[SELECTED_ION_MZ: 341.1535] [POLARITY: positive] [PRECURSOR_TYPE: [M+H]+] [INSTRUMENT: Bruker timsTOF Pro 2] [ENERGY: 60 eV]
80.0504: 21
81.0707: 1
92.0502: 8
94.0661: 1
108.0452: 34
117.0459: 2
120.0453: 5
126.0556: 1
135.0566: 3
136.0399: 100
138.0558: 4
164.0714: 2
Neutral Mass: 340.1457
Formula: C16H24N2O4S
Smiles: CCOc1nc(C)ccc1C(=O)NC1CCCCC1S(C)(=O)=O
Name: 2-ethoxy-N-[(1R,2R)-2-methanesulfonylcyclohexyl]-6-methylpyridine-3-carboxamide
